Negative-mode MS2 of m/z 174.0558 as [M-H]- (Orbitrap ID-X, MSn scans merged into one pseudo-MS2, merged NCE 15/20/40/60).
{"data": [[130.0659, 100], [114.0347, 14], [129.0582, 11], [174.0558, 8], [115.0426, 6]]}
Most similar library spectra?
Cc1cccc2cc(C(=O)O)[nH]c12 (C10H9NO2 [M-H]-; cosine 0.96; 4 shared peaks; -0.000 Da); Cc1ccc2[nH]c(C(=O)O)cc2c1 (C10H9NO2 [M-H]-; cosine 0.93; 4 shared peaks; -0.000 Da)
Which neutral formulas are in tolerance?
C10H9NO2 (-1.4 ppm), C5H10ClN5 (+3.4 ppm)
Molecular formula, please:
C10H9NO2
List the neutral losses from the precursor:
CO2 (carbon dioxide) to 130.0659
Which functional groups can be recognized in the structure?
carboxylic acid; benzene ring; indole
Canonical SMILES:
Cc1ccc2cc(C(=O)O)[nH]c2c1
